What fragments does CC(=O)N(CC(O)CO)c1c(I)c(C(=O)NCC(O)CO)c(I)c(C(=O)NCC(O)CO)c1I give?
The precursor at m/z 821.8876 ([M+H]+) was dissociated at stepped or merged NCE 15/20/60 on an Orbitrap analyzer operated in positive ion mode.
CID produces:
74.0597 (22) (C3H8NO+)
142.0282 (31)
176.0341 (33)
189.0419 (25)
193.0368 (68)
203.0572 (21)
257.9406 (64)
273.9356 (100)
275.9513 (27)
301.9310 (67)
319.9413 (36)
374.9838 (21)
